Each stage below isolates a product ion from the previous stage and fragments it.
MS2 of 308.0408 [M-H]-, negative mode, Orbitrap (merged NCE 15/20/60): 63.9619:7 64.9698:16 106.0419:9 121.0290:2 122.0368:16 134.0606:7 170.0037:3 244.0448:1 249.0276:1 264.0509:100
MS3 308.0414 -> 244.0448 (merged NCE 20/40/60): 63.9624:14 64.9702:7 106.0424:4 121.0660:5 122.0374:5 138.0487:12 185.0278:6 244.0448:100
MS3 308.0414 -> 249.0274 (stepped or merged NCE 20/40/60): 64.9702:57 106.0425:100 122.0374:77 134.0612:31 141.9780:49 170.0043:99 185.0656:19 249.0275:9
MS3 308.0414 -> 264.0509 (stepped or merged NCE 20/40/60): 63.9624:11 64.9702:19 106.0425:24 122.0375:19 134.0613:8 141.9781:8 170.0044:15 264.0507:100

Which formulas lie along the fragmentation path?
C11H12F2NO5S- -(CHFO2)-> C10H11FNO3S-
C11H12F2NO5S- -(C2H3O2)-> C9H9F2NO3S-
C11H12F2NO5S- -(CO2)-> C10H12F2NO3S-
FORMULA: C11H13F2NO5S
SMILES: COc1ccc(S(=O)(=O)NCC(F)F)c(CC(=O)O)c1
